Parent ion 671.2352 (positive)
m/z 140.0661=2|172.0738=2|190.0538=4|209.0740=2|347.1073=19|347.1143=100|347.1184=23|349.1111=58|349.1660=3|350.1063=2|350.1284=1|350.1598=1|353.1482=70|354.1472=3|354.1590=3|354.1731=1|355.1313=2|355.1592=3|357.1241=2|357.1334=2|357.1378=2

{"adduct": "[2M+Na]+", "formula": "C16H21ClN2O3", "smiles": "CNC(=O)C1(COC)CCCN1C(=O)c1cc(C)cc(Cl)c1", "instrument": "Bruker timsTOF Pro 2", "collision_energy": "40 eV", "ccs": "254.3"}
